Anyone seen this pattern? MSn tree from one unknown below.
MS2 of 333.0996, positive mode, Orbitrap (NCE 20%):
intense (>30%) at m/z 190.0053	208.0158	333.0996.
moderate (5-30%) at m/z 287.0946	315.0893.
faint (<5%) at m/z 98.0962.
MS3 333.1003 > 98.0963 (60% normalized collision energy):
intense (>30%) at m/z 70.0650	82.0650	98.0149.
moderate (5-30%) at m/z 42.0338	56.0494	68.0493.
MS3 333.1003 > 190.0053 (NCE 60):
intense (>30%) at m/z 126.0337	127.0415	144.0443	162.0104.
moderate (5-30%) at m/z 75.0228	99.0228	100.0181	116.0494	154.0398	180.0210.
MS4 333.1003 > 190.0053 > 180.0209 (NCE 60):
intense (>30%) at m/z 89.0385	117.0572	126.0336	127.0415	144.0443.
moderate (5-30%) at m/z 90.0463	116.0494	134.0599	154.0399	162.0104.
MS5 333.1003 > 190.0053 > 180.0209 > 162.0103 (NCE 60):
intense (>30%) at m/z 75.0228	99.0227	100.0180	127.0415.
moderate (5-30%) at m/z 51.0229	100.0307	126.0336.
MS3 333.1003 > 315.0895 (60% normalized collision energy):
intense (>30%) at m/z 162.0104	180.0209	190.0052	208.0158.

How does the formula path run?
C17H18ClN2O3+ -(C11H6ClNO3)-> C6H12N+
C17H18ClN2O3+ -(C7H13NO2)-> C10H5ClNO+
C17H18ClN2O3+ -(H2O)-> C17H16ClN2O2+
Adduct: [M+H]+
Formula: C17H17ClN2O3
Smiles: CC1(C(=O)O)CCCN(C(=O)c2ccc(Cl)c3cccnc23)C1
